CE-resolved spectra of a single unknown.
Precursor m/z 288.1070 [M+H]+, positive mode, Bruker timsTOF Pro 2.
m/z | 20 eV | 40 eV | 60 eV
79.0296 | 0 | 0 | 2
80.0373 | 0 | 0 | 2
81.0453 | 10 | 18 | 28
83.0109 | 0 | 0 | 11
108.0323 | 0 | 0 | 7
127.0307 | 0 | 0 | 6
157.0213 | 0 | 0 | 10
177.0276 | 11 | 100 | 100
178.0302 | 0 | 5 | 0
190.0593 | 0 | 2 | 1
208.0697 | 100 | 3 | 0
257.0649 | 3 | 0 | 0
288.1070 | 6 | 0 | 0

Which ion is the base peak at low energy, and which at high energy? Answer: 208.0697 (C7H9F3N3O+) and 177.0276 (C6H4F3N2O+), respectively.
1. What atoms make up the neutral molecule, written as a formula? C11H12F3N5O
2. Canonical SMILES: CN(Cc1cc[nH]n1)C(=O)c1ccn(CC(F)(F)F)n1
